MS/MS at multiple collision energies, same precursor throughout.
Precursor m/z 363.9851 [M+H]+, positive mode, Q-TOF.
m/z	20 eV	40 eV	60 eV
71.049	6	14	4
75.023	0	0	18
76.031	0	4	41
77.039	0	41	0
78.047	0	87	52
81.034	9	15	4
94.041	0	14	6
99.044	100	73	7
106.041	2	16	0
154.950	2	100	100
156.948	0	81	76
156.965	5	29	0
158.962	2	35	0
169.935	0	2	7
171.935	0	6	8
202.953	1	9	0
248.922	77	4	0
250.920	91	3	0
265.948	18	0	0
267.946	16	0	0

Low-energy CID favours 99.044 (C5H7O2+), whereas high-energy CID favours 154.950 (C6H4Br+).
FORMULA	C12H14BrNO5S
SMILES	COc1ccc(Br)cc1S(=O)(=O)NC1CC(C(=O)O)C1
